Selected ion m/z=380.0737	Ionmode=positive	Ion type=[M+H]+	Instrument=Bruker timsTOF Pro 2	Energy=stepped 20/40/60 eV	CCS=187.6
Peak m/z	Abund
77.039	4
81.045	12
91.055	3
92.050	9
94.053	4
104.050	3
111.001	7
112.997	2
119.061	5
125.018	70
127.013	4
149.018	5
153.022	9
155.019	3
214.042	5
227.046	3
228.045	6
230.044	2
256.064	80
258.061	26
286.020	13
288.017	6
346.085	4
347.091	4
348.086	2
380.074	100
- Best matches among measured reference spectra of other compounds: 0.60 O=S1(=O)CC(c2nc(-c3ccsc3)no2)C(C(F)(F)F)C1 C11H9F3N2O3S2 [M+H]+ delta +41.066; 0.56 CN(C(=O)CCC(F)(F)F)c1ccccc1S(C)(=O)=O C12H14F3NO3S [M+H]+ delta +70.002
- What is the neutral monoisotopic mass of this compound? 379.0658
- Formulas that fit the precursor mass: C19H14ClN5S (+1.5 ppm), C8H17Cl2F2N9S (-2.2 ppm), C11H12F3N7O3S (-2.7 ppm); 151 CHNOPSFCl formulas within 10 ppm
- Write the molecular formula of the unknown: C19H14ClN5S
- Inferred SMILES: Clc1ccc(-c2nnc(SCc3ncccn3)n2-c2ccccc2)cc1
